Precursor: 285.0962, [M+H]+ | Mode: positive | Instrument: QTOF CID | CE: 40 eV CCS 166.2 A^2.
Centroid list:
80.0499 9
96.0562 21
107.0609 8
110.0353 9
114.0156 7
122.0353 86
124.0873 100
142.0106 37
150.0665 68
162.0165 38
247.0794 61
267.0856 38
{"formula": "C12H11F3N4O", "smiles": "c1(C(=O)Nc2cc(C3CC3)n[nH]2)ccc(C(F)(F)F)[nH]1", "name": "N-(3-cyclopropyl-1H-pyrazol-5-yl)-5-(trifluoromethyl)-1H-pyrrole-2-carboxamide"}
